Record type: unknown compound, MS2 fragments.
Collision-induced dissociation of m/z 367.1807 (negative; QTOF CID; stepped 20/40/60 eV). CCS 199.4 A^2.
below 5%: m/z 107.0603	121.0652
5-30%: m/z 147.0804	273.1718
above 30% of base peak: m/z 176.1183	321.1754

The [M+HCOO]- assignment implies a neutral mass of 367.1807 - 44.9982 = 322.1825 Da.
Taking C16H26N4OS from the 23 candidates at 10 ppm (-0.7 ppm error, RDBE 6).
Consistent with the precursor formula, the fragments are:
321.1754 C16H25N4OS-, loss of formic acid from the adduct (CH2O2)
273.1718 C15H21N4O-, loss of C2H6O2S
176.1183 C10H14N3-, loss of C7H13NO3S
Substructure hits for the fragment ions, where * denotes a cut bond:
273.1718 *CC(CC)NC(=O)Nc1ccc(N2CCCC2)nc1C
176.1183 *Nc1ccc(N2CCCC2)nc1C
Record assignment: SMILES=CCC(CSC)NC(=O)Nc1ccc(N2CCCC2)nc1C; formula=C16H26N4OS
This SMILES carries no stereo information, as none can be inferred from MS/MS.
